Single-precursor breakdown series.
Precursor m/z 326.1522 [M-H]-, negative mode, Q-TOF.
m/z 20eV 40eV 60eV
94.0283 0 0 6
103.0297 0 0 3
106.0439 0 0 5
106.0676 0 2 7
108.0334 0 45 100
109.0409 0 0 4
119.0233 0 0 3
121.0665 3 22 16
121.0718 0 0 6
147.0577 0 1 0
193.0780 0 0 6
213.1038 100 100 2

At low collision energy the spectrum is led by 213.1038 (C13H13N2O-); at high energy, 108.0334 (C5H4N2O-) takes over.
Fragments	213.1038 C13H13N2O-; 121.0665 C8H9O-; 108.0334 C5H4N2O-
Formula	C18H21N3O3
Smiles	O(c1cccc(C)c1C)c1ncccc1NC(=O)CN(C)C(C)=O
